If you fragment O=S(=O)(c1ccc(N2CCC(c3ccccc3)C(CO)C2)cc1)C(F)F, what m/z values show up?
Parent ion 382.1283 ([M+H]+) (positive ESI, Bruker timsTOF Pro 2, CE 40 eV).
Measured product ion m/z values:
117.070 52 C9H9+
119.073 271 C8H9N+
145.089 194 C10H11N+
234.040 999 C9H10F2NO2S+
236.036 53 C11H10NO3S+
249.152 144
260.056 310 C11H12F2NO2S+
267.162 176
